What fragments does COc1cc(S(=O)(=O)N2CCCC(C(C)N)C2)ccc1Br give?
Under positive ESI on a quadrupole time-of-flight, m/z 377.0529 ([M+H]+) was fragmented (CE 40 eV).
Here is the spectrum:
110.097 8 C7H12N+
154.949 9 C6H4Br+
184.960 100 C7H6BrO+
212.967 12
248.922 53 C7H6BrO3S+
291.964 11 C9H11BrNO3S+
Ion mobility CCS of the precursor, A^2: 179.6
